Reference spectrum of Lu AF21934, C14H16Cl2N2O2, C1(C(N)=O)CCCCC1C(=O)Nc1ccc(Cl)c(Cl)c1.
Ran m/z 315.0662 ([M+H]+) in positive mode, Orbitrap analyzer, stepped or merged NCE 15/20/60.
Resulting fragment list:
m/z (Th) | int
----- | -----
44.0131 | 4
55.0542 | 25
81.0698 | 24
83.0855 | 29
108.0808 | 5
126.0913 | 15
154.0862 | 100
159.9718 | 38
187.9669 | 10
270.0449 | 5
298.0401 | 36
